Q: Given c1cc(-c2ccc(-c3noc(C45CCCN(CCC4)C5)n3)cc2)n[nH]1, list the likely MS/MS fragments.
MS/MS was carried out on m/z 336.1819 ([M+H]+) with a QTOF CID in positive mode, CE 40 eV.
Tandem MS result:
dominant (>30%): 124.1131 197.0834 336.1827. intermediate (5-30%): 96.0816 110.0972. minor (<5%): 82.0658 95.0860 122.0970 143.0613 152.1078 185.0832.
